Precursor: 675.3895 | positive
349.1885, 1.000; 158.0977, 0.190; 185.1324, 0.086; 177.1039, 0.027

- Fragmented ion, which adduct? [2M+Na]+
- What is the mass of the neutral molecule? 326.1994
- Give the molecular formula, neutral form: C20H26N2O2
- Give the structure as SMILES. NC(=O)C1CCN(C(=O)C2(Cc3ccccc3)CC3CCC2C3)C1
- Which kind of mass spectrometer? Bruker timsTOF Pro 2
- Which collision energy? 60 eV
- Collision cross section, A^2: 248.7
